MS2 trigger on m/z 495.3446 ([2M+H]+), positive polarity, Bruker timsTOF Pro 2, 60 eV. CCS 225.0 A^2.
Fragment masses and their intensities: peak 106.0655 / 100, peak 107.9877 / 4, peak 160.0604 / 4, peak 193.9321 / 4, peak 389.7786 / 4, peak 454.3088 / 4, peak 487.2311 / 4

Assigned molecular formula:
C14H21N3O
Molecular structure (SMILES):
NC(=O)NCc1ccc(NC2CCCCC2)cc1
